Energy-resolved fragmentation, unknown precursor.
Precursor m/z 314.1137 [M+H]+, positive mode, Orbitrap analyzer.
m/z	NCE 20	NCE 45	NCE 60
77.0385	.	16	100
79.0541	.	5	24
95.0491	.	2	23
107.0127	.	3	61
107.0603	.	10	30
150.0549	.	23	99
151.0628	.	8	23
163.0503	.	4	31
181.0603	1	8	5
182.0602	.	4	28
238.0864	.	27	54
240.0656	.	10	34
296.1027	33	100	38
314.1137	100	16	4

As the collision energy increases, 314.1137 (C16H16N3O4+) gives way to 77.0385 (C6H5+) as the dominant ion.
1. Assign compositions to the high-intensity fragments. 296.1027 C16H14N3O3+, 163.0503 C8H7N2O2+, 151.0628 C8H9NO2+, 150.0549 C8H8NO2+, 107.0603 C6H7N2+, 107.0127 C6H3O2+, 95.0491 C6H7O+, 79.0541 C6H7+
2. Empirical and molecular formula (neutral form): C16H15N3O4
3. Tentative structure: O=C(Nc1ccc2c(c1)OCCO2)c1cc2c(nn1)CCOC2
4. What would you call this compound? N-(2,3-dihydro-1,4-benzodioxin-6-yl)-5H,7H,8H-pyrano[4,3-c]pyridazine-3-carboxamide
